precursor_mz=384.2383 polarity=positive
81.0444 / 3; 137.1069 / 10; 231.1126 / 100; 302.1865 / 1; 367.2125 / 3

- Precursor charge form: [M+H]+
- From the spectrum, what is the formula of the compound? C21H29N5O2
- Major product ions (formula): 231.1126 C13H15N2O2+, 137.1069 C8H13N2+
- 2D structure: c1c(OC)cc(OC)cc1C(NCc1cnn(C(C)(C)C)c1)c1nccn1C
- Instrument: Orbitrap ID-X
- Energy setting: 20% (normalized)
